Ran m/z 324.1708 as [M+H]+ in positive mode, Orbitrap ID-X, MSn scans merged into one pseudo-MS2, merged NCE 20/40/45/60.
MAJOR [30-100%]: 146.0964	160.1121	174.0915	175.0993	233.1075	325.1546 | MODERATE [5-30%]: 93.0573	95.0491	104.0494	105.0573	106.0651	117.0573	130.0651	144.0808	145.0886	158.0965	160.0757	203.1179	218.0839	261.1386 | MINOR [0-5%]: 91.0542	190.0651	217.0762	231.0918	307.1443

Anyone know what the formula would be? C19H21N3O2. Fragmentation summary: 233.1075 C16H13N2+, 175.0993 C11H13NO+, 174.0915 C11H12NO+, 160.1121 C11H14N+, 146.0964 C10H12N+. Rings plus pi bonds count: 11. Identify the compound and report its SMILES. Cc1ccc(NC2CCCN(c3ccccc3)C2=O)cc1C(N)=O.
